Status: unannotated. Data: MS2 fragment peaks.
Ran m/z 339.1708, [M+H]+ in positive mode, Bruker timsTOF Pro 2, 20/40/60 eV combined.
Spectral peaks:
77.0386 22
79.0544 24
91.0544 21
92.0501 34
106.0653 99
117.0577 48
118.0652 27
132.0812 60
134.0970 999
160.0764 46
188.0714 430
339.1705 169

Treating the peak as [M+H]+ leaves a neutral of 339.1708 - 1.0073 = 338.1635 Da.
Within 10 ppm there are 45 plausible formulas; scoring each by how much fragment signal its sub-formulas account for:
C20H22N2O3 +1.4 ppm, 99%
C17H23FN2O4 -2.0 ppm, 99%
C13H19FN8O2 +6.0 ppm, 100%
Parsimony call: C20H22N2O3 (+1.4 ppm, RDBE 11) beats C13H19FN8O2, which covers the fragments equally but needs more heteroatom kinds.
Diagnostic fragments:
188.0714 C11H10NO2+, loss of C9H13NO
160.0764 C10H10NO+, loss of C10H13NO2
134.0970 C9H12N+, loss of C11H11NO3
132.0812 C9H10N+, loss of C11H13NO3
117.0577 C8H7N+, loss of C12H16NO3
106.0653 C7H8N+, loss of C13H15NO3
92.0501 C6H6N+, loss of C14H17NO3
Confirmed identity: 3-(6-methylpyridin-2-yl)propyl 1-methyl-2-oxo-1,2,3,4-tetrahydroquinoline-6-carboxylate, C20H22N2O3, c1(C)cccc(CCCOC(=O)c2ccc3c(c2)CCC(=O)N3C)n1
